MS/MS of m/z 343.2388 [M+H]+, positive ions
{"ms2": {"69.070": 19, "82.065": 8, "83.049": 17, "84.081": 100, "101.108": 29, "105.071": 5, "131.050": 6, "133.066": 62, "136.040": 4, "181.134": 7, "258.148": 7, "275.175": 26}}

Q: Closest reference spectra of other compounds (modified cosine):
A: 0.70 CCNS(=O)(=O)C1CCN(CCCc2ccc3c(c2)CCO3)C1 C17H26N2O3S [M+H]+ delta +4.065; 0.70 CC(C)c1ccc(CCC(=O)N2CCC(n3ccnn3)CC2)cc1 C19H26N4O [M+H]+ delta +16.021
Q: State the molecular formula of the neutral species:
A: C21H30N2O2
Q: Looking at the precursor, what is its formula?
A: C21H31N2O2+
Q: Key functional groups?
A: amide, tertiary amine, benzene ring, piperidine, prenyl
Q: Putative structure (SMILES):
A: CC(C)=CCN1CCC(NC(=O)CC2CCOc3ccccc32)CC1
Q: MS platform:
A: Bruker timsTOF Pro 2
Q: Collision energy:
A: 40 eV
Q: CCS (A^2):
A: 180.7
